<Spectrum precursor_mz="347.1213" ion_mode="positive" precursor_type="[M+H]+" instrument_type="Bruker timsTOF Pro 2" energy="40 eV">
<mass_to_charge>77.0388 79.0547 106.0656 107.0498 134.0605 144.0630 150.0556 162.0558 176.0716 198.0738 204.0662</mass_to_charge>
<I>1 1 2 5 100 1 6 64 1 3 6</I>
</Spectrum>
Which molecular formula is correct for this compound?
C18H16F2N2O3
Assigned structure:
C(CC(=O)N(C)c1c(F)cccc1F)N1C(=O)COc2ccccc21
Molecule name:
N-(2,6-difluorophenyl)-N-methyl-3-(3-oxo-3,4-dihydro-2H-1,4-benzoxazin-4-yl)propanamide
